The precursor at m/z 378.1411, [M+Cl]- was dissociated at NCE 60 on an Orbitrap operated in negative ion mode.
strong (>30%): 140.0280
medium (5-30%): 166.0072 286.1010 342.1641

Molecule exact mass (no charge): 343.1718
Formulas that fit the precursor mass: C19H25N3OS (-0.4 ppm), C18H27ClFNO2 (+0.8 ppm), C21H26ClNO (+4.1 ppm), C20H26NO2P (+4.6 ppm); 19 CHNOPSFCl formulas within 5 ppm
What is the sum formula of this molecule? C19H25N3OS
Give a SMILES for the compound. CCC(C(=O)Nc1c2c(nn1C(C)(C)C)CSC2)c1ccccc1
